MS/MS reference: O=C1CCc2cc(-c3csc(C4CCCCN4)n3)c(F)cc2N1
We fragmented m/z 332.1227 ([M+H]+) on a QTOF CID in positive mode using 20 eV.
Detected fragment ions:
84.081 78% (C5H10N+); 249.050 100% (C12H10FN2OS+); 251.047 6%; 332.124 6% (C17H19FN3OS+)
CCS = 184.2
